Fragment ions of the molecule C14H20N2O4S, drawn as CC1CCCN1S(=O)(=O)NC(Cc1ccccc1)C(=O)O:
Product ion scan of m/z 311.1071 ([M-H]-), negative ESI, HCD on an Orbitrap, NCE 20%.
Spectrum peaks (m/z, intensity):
over 30% | 118.0660
5 to 30% | 226.0183, 64.9699
up to 5% | 311.1082, 182.0282
